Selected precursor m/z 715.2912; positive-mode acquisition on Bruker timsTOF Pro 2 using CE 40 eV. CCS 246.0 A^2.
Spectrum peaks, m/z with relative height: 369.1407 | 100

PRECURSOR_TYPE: [2M+Na]+
Give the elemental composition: C16H21F3N2O3
Parent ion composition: C32H42F6N4NaO6+
